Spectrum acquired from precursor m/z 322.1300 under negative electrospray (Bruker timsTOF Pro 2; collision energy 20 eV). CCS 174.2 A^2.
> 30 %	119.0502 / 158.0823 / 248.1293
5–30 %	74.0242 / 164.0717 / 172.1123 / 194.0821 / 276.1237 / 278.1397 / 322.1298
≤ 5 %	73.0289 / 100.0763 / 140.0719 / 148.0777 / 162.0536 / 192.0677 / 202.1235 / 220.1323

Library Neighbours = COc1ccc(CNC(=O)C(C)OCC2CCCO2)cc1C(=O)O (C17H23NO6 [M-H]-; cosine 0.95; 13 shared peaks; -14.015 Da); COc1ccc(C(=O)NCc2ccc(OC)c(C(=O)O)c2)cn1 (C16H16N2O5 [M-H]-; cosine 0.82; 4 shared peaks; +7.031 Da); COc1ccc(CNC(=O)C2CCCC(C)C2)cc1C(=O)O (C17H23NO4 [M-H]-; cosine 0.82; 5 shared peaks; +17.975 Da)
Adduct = [M-H]-
Formula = C16H21NO6
Precursor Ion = C16H20NO6-
Fragments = 278.1397 C15H20NO4-, 276.1237 C15H18NO4-, 248.1293 C14H18NO3-, 194.0821 C10H12NO3-, 164.0717 C9H10NO2-, 158.0823 C7H12NO3-, 119.0502 C8H7O-, 74.0242 C2H4NO2-
Smiles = COc1ccc(CNC(=O)COCC2CCCO2)cc1C(=O)O
